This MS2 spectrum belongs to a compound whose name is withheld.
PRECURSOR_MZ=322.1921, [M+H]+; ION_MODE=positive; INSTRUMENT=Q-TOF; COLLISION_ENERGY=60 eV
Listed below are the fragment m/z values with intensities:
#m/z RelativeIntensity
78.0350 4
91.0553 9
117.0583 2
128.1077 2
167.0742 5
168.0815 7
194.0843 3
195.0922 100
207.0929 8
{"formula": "C20H23N3O", "smiles": "CN(Cc1c(-c2ccccc2)nc2ccccn12)CC1CC(O)C1"}
